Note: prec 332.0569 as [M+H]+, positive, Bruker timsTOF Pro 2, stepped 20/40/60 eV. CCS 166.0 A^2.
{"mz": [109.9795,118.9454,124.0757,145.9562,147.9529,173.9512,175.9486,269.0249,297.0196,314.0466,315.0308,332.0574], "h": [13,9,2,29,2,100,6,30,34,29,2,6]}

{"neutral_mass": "331.0490", "precursor_ion": "C13H16Cl2N3O3+", "fragments": "297.0196 C13H11Cl2N2O2+; 269.0249 C12H11Cl2N2O+; 173.9512 C6H2Cl2NO+", "formula": "C13H15Cl2N3O3", "smiles": "N1(C(=O)c2c(Cl)cncc2Cl)CCCC(O)(CC(N)=O)C1"}
